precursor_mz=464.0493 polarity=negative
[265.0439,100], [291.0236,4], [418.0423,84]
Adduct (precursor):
[M+HCOO]-
Q: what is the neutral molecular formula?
C19H15ClFN3O3S
State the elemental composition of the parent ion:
C20H16ClFN3O5S-
Which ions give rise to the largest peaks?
418.0423 C19H14ClFN3O3S-
Annotated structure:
S(=O)(=O)(Nc1ccc(F)cc1)c1ccc(NC(=O)Nc2ccc(Cl)cc2)cc1
Instrument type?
Orbitrap ID-X
Collision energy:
15% (normalized)
